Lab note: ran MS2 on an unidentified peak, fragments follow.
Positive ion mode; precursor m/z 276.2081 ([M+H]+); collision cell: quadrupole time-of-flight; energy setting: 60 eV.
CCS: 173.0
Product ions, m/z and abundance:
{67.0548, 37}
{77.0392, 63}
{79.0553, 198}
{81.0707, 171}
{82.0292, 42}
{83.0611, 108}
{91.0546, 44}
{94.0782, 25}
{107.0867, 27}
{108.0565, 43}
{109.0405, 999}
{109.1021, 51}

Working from [M+H]+: M = 276.2081 - 1.0073 = 275.2008 Da.
Formula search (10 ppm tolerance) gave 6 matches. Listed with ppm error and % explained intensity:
C14H30NO2P -2.2 ppm, 73%
C15H30ClNO -2.8 ppm, 58%
C16H25N3O +3.9 ppm, 100%
C9H22FN9 +9.5 ppm, 37%
C14H30NO2P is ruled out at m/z 83.0611, a fragment that C16H25N3O explains as C4H7N2+.
Final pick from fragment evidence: C16H25N3O, at +3.9 ppm, RDBE 6.
What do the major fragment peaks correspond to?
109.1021 C8H13+, loss of C8H13N3O
109.0405 C5H5N2O+, loss of C11H21N
91.0546 C7H7+, loss of C9H19N3O
83.0611 C4H7N2+, loss of C12H19NO
81.0707 C6H9+, loss of C10H17N3O
79.0553 C6H7+, loss of C10H19N3O
77.0392 C6H5+, loss of C10H21N3O
Fragments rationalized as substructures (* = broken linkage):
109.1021 *CC12CCC(CC1)C2
109.0405 *C(=O)c1cnn(*)c1C
83.0611 *c1cnn(*)c1C
The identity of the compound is Cc1c(C(=O)NCC23CCC(CC2)C3)cnn1C(C)C, formula C16H25N3O.
